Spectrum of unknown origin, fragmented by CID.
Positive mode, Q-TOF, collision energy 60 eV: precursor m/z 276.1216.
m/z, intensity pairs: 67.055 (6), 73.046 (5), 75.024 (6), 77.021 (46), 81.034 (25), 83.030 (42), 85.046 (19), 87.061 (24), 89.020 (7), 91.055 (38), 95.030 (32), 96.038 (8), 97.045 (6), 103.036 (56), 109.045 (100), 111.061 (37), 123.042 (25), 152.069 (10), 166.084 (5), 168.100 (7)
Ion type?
[M+H]+
Which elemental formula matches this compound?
C13H16F3NO2
Structure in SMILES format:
O=C(Cc1ccoc1)N1CCC(CC(F)(F)F)CC1
